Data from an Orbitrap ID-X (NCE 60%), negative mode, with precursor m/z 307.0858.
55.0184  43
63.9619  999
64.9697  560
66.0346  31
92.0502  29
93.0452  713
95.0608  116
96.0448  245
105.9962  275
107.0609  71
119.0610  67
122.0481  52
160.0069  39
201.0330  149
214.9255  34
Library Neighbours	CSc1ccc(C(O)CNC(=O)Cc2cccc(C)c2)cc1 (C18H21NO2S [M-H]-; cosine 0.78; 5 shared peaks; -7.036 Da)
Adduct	[M-H]-
Formula	C13H16N4O3S
Fragments	93.0452 C5H5N2-; 64.9697 HO2S-; 63.9619 O2S-
Smiles	Cc1noc(C)c1S(=O)(=O)NC1CN(c2ccccn2)C1
